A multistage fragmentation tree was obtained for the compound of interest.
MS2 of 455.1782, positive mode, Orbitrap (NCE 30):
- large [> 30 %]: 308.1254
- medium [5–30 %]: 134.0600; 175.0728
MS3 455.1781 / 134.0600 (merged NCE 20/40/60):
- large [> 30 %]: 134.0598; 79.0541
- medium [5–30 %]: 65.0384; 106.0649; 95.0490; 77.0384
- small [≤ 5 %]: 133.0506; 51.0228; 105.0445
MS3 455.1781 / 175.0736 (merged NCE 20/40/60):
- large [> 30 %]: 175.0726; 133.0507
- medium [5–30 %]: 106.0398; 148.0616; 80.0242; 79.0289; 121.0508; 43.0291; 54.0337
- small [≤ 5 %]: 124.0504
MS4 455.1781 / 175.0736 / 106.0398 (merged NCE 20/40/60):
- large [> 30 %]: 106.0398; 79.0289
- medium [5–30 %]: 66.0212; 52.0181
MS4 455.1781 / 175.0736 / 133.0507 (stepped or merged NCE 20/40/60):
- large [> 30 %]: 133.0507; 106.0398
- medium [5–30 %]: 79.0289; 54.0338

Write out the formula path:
C20H23N8O5+, minus C12H15N7O4 gives C8H8NO+
C20H23N8O5+, minus C13H16N2O5 gives C7H7N6+, minus CH2N2 gives C6H5N4+
1. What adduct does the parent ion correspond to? [M+H]+
2. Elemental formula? C20H22N8O5
3. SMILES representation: OC(=O)CCC(NC(=O)c1ccc(N(C)Cc2cnc3nc(N)nc(N)c3n2)cc1)C(=O)O
4. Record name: methotrexate
